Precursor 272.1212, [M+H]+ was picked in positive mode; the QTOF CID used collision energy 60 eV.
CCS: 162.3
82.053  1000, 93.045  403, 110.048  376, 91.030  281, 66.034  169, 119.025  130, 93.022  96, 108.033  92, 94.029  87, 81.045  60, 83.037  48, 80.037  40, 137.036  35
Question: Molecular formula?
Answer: C12H15F2N3O2
Question: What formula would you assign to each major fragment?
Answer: 94.029 C5H4NO+, 93.045 C5H5N2+, 82.053 C4H6N2+, 81.045 C4H5N2+, 66.034 C4H4N+
Question: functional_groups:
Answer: urea; pyridine
Question: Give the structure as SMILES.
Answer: O=C(NCC1CC1)Nc1cccc(OCC(F)F)n1
